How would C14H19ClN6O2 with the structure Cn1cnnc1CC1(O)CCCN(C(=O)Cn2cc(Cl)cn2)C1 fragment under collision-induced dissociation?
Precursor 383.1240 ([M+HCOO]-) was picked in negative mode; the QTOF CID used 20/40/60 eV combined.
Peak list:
strong (>30%): 100.9914 [C3H2ClN2-] 240.0548 [C10H11ClN3O2-]
medium (5-30%): 337.1196 [C14H18ClN6O2-] 383.1238
